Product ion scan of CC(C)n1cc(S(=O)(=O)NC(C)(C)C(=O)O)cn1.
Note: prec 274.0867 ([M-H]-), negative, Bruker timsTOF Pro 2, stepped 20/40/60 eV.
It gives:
(67.0309, 7) (C3H3N2-)
(77.9661, 33) (NO2S-)
(109.0777, 88) (C6H9N2-)
(117.9845, 5)
(173.0388, 100) (C6H9N2O2S-)
(188.0500, 93) (C6H10N3O2S-)
(274.0870, 58) (C10H16N3O4S-)
Collision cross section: 158.5
